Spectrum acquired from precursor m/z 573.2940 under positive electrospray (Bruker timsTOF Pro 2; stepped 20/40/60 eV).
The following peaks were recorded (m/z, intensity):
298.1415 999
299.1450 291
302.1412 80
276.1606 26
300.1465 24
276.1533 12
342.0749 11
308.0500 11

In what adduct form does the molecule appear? [2M+Na]+. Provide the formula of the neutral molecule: C16H21NO3. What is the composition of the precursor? C32H42N2NaO6+.
